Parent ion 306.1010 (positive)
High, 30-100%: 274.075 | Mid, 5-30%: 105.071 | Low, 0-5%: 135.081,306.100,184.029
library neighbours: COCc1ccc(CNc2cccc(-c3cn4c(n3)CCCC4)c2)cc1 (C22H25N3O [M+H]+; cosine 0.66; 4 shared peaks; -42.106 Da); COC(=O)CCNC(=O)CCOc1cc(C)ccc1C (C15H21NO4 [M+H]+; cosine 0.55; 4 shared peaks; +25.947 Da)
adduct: [M+H]+
formula: C15H16ClN3O2
fragments: 274.075 C14H13ClN3O+; 135.081 C9H11O+; 105.071 C8H9+
smiles: COCc1cccc(CNc2ncc(C(N)=O)cc2Cl)c1
instrument: Bruker timsTOF Pro 2
collision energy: 20 eV
ccs: 170.6
